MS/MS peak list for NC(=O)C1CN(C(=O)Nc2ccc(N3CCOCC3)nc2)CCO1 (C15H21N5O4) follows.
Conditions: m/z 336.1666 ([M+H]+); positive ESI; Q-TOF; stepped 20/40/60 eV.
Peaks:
| m/z | rel. int. |
|---|---|
| 86.060 | 8 |
| 119.024 | 20 |
| 135.056 | 7 |
| 160.051 | 7 |
| 162.067 | 72 |
| 180.114 | 4 |
| 188.082 | 4 |
| 206.093 | 100 |
| 336.167 | 86 |
CCS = 181.5
